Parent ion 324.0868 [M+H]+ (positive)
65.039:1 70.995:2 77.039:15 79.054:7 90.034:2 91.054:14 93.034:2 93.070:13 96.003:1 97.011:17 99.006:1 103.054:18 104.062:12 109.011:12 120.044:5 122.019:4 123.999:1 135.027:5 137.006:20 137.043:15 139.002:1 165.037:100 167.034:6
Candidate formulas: C9H15F2N7S2 (-1.0 ppm), C16H15F2NO2S (+1.1 ppm), C11H10F5N5O (-3.2 ppm), C12H11F2N7S (+9.4 ppm); 70 CHNOPSFCl formulas within 10 ppm. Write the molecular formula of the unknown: C16H15F2NO2S. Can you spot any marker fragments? 77.039 = phenyl. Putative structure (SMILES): O=C(Nc1ccccc1OC(F)F)c1cc2c(s1)CCCC2. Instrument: Bruker timsTOF Pro 2. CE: 60 eV. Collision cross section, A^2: 170.5.
